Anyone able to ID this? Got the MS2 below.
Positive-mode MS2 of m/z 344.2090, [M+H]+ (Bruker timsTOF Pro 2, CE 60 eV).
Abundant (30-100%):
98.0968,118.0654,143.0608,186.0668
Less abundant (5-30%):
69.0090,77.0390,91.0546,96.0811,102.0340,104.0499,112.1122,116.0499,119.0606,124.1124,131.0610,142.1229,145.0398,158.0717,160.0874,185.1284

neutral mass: 343.2008
precursor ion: C18H26N5O2+
fragments: 186.0668 C10H8N3O+, 143.0608 C9H7N2+, 98.0968 C6H12N+
diagnostic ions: 77.0390 = phenyl
formula: C18H25N5O2
rdbe: 9
groups: alcohol, tertiary amine, urea, benzene ring, piperidine, pyrazole
smiles: O=C(NCC(O)CN1CCCCC1)Nc1ccn(-c2ccccc2)n1
